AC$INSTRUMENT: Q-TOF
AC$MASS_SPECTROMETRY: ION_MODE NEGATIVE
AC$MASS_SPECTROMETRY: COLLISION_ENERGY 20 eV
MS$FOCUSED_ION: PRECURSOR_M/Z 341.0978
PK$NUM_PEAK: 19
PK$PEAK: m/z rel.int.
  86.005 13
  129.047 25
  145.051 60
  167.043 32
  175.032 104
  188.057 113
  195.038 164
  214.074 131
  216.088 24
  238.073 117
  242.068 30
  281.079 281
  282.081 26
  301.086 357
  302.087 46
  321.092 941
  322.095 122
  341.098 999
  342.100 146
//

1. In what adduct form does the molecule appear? [M-H]-
2. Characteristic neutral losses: FH (hydrogen fluoride) to 321.092
3. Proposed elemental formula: C13H13F3N6O2
4. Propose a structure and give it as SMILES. CC(NC(=O)c1ccnc(-n2cncn2)c1)C(=O)NCC(F)(F)F
